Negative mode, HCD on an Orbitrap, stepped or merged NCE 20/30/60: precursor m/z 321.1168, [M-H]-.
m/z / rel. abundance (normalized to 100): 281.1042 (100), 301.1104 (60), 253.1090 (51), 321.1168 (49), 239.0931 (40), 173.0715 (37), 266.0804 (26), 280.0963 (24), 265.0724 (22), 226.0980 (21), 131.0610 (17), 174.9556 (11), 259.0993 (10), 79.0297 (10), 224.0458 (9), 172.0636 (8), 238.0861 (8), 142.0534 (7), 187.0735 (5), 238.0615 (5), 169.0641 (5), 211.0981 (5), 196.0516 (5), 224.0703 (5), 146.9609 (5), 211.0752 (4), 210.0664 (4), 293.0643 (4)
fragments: 301.1104 C15H14FN4O2-, 281.1042 C15H13N4O2-, 266.0804 C14H10N4O2-, 265.0724 C14H9N4O2-, 253.1090 C14H13N4O-, 239.0931 C13H11N4O-, 226.0980 C13H12N3O-, 173.0715 C10H9N2O-
neutral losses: FH (hydrogen fluoride) to 301.1104
formula: C15H16F2N4O2
smiles: CC(=O)Nc1cc(C(=O)Nc2cnn(C)c2C(F)F)ccc1C
name: N-[5-(difluoromethyl)-1-methyl-1H-pyrazol-4-yl]-3-acetamido-4-methylbenzamide
